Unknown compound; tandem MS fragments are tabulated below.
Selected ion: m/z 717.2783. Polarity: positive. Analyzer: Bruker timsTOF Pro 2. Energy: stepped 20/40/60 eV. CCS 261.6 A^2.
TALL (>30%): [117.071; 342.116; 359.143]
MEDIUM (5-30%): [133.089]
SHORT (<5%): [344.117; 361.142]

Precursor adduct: [2M+H]+. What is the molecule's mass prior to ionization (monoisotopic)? 358.1351. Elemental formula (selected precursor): C38H45N4O6S2+. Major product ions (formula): 342.116 C19H20NO3S+, 133.089 C9H11N+, 117.071 C9H9+. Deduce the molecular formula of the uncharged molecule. C19H22N2O3S. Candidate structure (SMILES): Cc1ccc2c(c1)CC(C(=O)NCc1ccc(C(C)N)cc1)S2(=O)=O. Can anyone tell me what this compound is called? N-{[4-(1-aminoethyl)phenyl]methyl}-5-methyl-1,1-dioxo-2,3-dihydro-1lambda6-benzothiophene-2-carboxamide.
